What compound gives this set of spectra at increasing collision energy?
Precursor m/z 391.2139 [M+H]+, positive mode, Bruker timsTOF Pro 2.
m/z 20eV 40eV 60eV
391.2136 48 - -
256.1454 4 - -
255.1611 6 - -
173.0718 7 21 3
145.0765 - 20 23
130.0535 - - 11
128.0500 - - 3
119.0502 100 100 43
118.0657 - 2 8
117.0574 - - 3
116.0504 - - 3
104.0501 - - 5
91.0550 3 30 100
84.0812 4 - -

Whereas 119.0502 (C8H7O+) is the most intense fragment under gentle conditions, 91.0550 (C7H7+) prevails under harsh ones.
Fragments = 173.0718 C10H9N2O+; 145.0765 C9H9N2+; 130.0535 C8H6N2+; 119.0502 C8H7O+; 91.0550 C7H7+
Formula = C23H26N4O2
Smiles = C1CC(NC(=O)c2cccc(C)c2)CCN1C(=O)c1cc(C#N)cc(N(C)C)c1
Name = N-{1-[3-cyano-5-(dimethylamino)benzoyl]piperidin-4-yl}-3-methylbenzamide
